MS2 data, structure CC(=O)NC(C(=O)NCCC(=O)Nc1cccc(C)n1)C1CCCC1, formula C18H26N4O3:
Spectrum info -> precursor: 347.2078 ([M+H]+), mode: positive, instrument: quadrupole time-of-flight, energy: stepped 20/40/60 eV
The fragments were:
(79.0555,20) C6H7+|(81.0710,111) C6H9+|(92.0506,171) C6H6N+|(98.0976,577) C6H12N+|(109.0771,514) C6H9N2+|(121.0771,39) C7H9N2+|(126.0925,33) C7H12NO+|(140.1079,489) C8H14NO+|(145.0768,160) C9H9N2+|(163.0875,770) C9H11N2O+|(168.1026,57) C9H14NO2+|(180.1137,308) C9H14N3O+|(239.1397,134) C12H19N2O3+|(305.1971,21) C16H25N4O2+|(347.2088,1000) C18H27N4O3+
Ion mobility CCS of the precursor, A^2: 184.1
